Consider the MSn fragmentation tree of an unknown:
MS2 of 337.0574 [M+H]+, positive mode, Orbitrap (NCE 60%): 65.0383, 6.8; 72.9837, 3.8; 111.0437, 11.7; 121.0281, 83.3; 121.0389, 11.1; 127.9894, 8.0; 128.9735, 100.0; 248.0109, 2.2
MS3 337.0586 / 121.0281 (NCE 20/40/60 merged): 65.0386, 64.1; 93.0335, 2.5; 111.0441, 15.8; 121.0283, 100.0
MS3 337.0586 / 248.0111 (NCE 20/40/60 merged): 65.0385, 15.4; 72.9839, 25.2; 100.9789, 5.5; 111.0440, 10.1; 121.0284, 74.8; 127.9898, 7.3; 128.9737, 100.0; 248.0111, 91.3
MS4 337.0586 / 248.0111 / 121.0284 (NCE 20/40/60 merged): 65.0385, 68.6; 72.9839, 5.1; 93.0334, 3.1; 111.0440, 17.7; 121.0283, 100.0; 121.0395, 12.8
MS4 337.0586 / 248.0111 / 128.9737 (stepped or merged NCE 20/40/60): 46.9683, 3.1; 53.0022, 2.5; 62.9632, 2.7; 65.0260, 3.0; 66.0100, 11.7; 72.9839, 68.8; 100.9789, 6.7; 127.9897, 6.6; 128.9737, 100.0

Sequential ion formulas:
C15H14ClN2O5+, minus C3H7NO2 gives C12H7ClNO3+, minus C7H5NO gives C5H2ClO2+
formula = C15H13ClN2O5
smiles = c1cc(C(=O)NCCC(=O)O)ccc1NC(=O)c1ccc(Cl)o1
